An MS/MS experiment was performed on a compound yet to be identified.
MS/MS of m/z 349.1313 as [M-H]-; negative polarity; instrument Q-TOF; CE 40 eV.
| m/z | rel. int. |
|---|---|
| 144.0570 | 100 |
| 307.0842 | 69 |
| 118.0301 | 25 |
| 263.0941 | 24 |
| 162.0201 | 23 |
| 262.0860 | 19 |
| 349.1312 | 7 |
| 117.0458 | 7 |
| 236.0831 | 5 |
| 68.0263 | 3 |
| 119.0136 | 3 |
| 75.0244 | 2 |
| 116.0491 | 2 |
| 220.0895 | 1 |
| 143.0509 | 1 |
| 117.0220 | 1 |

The [M-H]- assignment implies a neutral mass of 349.1313 + 1.0073 = 350.1386 Da.
74 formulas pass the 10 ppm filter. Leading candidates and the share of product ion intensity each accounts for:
C12H18N10OS 0.0 ppm, 100%
C19H18N4O3 +2.0 ppm, 100%
C14H19ClN8O +4.4 ppm, 98%
C13H19N8O2P +4.9 ppm, 100%
Result: C19H18N4O3 (+2.0 ppm, RDBE 13). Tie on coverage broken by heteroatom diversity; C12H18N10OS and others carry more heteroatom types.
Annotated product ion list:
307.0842 C16H11N4O3-, loss of propene (C3H6)
263.0941 C15H11N4O-, loss of C4H6O2
262.0860 C17H12NO2-, loss of C2H5N3O
162.0201 C8H4NO3-, loss of C11H13N3
144.0570 C8H6N3-, loss of C11H11NO3
118.0301 C7H4NO-, loss of C12H13N3O2
68.0263 C2H2N3-, loss of C17H15NO3
Fragment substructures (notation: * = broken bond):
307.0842 *OC(=O)c1ccc(NC(=O)c2ccc(-n3cncn3)cc2)cc1
263.0941 *c1ccc(NC(=O)c2ccc(-n3cncn3)cc2)cc1
162.0201 *OC(=O)c1ccc(NC(*)=O)cc1
144.0570 *c1ccc(-n2cncn2)cc1
Match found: C19H18N4O3 / CC(C)OC(=O)c1ccc(NC(=O)c2ccc(-n3cncn3)cc2)cc1
